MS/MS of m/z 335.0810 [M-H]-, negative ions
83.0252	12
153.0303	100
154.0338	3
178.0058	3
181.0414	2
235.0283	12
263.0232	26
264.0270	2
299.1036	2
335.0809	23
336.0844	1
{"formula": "C16H17ClN2O4", "precursor_ion": "C16H16ClN2O4-", "groups": "amide, imide, benzene ring, aryl chloride", "smiles": "CN1C(=O)CC(NC(=O)c2c(Cl)cccc2OCC2CC2)C1=O", "instrument": "Bruker timsTOF Pro 2", "collision_energy": "20 eV", "ccs": "175.3"}
